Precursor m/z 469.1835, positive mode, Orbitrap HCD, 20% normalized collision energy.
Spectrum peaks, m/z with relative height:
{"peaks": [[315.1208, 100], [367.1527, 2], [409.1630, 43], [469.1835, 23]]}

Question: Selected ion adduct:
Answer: [M+Na]+
Question: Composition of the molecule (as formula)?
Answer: C24H30O8
Question: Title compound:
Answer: Gnaphalidin
Question: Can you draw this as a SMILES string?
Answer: CC(=O)OCC12C(=O)CC(C)C3(CC(c4ccoc4)OC3OC(C)=O)C1CCCC21CO1
